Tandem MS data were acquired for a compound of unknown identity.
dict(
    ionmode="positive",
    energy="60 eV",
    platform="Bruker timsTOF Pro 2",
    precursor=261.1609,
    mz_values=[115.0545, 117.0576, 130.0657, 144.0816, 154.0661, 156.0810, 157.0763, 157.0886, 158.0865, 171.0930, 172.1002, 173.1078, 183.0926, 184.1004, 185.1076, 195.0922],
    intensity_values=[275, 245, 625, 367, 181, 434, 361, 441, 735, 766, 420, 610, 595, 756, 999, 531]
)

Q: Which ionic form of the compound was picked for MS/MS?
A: [M+H]+
Q: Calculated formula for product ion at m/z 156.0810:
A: C11H10N+
Q: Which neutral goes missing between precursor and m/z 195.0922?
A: C2H10O2
Q: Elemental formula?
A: C15H20N2O2
Q: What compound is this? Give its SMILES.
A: COCC(O)CNc1c(C)c(C)nc2ccccc12
